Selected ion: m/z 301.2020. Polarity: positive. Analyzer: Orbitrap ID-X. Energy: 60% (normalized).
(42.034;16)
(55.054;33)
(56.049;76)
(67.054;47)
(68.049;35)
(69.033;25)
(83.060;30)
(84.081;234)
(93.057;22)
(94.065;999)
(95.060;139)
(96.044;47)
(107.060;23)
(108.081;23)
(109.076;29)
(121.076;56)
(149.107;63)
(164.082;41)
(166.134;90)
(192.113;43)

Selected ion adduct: [M+H]+. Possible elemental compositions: C17H24N4O (-1.0 ppm), C9H26ClFN8 (-1.9 ppm), C14H25FN4O2 (-4.8 ppm); 7 CHNOPSFCl formulas within 5 ppm. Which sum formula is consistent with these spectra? C17H24N4O. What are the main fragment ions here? 166.134 C9H16N3+, 95.060 C5H7N2+, 94.065 C6H8N+, 84.081 C5H10N+, 56.049 C3H6N+. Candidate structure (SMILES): CC(CC(=O)N1CCC(c2ccnn2C)CC1)n1cccc1.
